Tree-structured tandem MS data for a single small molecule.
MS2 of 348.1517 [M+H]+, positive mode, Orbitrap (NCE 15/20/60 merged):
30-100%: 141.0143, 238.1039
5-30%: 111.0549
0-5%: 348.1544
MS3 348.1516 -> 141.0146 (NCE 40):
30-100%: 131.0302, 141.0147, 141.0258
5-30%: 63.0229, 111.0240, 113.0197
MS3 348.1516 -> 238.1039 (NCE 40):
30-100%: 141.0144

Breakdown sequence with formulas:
C18H20F2N3O2+ -(C11H17N3O)-> C7H3F2O+
C18H20F2N3O2+ -(C5H6N2O)-> C13H14F2NO+
Question: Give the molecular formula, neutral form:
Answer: C18H19F2N3O2
Question: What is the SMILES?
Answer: C1CN(C(=O)c2ccc(F)cc2F)CCC1COc1ccc(C)nn1
